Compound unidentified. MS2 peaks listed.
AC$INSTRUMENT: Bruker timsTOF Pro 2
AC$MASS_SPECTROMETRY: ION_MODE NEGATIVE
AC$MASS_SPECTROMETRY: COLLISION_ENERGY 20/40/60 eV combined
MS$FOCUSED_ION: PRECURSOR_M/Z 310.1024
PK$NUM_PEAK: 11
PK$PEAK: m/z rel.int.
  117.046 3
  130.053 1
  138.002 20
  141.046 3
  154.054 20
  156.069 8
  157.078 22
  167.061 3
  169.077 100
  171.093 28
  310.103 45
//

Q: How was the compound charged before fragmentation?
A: [M-H]-
Q: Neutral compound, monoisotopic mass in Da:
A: 311.1092
Q: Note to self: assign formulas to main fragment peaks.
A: 171.093 C11H11N2-; 169.077 C11H9N2-; 157.078 C10H9N2-; 156.069 C10H8N2-; 154.054 C10H6N2-; 141.046 C9H5N2-; 138.002 C6H4NOS-
Q: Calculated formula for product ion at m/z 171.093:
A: C11H11N2-
Q: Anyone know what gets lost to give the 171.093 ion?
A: C6H5NOS
Q: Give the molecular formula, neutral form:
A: C17H17N3OS
Q: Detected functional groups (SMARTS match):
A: amide; benzene ring; thiophene; imidazole
Q: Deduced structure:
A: O=C(Cn1c(C2CC2)nc2ccccc21)NCc1ccsc1
